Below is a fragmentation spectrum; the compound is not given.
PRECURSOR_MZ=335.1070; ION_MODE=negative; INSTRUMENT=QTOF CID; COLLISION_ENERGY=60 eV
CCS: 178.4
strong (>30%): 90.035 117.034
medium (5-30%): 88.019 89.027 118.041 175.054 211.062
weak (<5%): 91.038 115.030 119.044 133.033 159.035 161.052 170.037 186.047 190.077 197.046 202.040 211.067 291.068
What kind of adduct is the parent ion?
[M-H]-
Monoisotopic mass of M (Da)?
336.1135
What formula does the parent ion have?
C17H12FN6O-
Determine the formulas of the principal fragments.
159.035 C9H4FN2-
How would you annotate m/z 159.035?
C9H4FN2-
Going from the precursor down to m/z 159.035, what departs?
C8H8N4O
What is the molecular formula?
C17H13FN6O
Unsaturation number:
14
Which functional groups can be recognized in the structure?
amide, benzene ring, imidazole, aryl fluoride
What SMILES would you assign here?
c1(-c2ccc(F)cc2)ncn(C)c1NC(=O)c1cccc2nn[nH]c12
